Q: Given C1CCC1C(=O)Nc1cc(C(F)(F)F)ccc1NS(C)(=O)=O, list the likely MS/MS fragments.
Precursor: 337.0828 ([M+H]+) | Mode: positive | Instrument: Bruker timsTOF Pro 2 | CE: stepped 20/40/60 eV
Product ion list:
# BIG PEAKS (above 30% of base peak)
83.050 [C5H7O+], 176.056
# MID-SIZE PEAKS (5-30%)
255.041 [C8H10F3N2O2S+], 203.043 [C8H6F3N2O+], 337.083 [C13H16F3N2O3S+]
# SMALL PEAKS (below 5%)
258.098 [C12H13F3N2O+], 213.063 [C10H8F3N2+], 175.048 [C7H6F3N2+]
